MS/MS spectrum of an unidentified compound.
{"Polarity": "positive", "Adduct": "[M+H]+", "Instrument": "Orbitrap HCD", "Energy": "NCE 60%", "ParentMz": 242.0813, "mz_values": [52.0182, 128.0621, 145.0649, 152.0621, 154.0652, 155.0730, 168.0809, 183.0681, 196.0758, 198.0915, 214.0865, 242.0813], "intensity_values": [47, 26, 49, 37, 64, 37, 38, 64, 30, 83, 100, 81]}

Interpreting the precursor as [M+H]+ gives M = 242.0813 - 1.0073, i.e. 241.0740 Da.
11 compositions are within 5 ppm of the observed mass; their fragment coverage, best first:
C14H11NO3 +0.5 ppm, 100%
C6H13ClFN5O2 -0.7 ppm, 57%
C8H12N5O2P +4.8 ppm, 47%
C11H12FNO4 -4.2 ppm, 21%
The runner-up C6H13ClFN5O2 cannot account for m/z 168.0809, which C14H11NO3 explains as C12H10N+.
Taking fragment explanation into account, C14H11NO3 ranks highest (+0.5 ppm; RDBE 10).
Interpreting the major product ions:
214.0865 C13H12NO2+, loss of carbon monoxide (CO)
198.0915 C13H12NO+, loss of carbon dioxide (CO2)
183.0681 C12H9NO+, loss of C2H3O2
168.0809 C12H10N+, loss of C2H2O3
154.0652 C11H8N+, loss of C3H4O3
Solution: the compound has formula C14H11NO3 and SMILES O=C(O)c1cncc(-c2ccc3c(c2)CCO3)c1.
